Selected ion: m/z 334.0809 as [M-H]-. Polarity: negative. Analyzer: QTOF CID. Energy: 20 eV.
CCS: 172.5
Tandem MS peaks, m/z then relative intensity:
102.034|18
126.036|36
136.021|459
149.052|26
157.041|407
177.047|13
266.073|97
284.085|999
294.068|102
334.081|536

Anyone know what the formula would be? C16H12F3N3O2. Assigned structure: N#Cc1ccc(NCC(=O)Nc2ccc(F)cc2OC(F)F)cc1.
